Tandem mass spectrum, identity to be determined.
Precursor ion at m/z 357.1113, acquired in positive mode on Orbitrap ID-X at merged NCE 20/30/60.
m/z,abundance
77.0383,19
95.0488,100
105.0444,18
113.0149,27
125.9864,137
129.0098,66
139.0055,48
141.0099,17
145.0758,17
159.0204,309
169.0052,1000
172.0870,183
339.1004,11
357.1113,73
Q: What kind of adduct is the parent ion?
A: [M+H]+
Q: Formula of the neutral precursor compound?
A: C18H17ClN4O2
Q: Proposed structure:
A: c1(Cl)cc(OC)cc(C(=O)NCCc2cnn(-c3ccccc3)n2)c1
